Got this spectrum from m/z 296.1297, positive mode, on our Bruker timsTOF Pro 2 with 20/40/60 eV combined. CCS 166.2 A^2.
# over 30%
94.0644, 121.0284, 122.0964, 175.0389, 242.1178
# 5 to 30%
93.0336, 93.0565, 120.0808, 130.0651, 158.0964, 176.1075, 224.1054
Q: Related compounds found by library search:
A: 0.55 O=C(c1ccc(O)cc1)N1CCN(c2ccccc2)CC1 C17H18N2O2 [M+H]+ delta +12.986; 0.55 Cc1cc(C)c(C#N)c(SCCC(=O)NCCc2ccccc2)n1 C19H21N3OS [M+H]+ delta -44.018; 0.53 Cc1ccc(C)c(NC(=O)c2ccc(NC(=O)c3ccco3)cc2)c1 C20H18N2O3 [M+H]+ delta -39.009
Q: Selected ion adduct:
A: [M+H-NH3]+
Q: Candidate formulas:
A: C11H26ClN4O2P (+2.5 ppm), C18H20N2O3 (+5.1 ppm), C13H18F2N6O (-6.5 ppm), C15H21F5O (-7.3 ppm); 36 CHNOPSFCl formulas within 10 ppm
Q: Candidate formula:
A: C18H20N2O3
Q: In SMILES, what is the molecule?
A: CCc1ccccc1NC(=O)CCOc1ccccc1C(N)=O
